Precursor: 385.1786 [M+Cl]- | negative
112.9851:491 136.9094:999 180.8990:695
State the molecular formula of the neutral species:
C20H30O5
Instrument:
Orbitrap ID-X
Energy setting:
NCE 30%
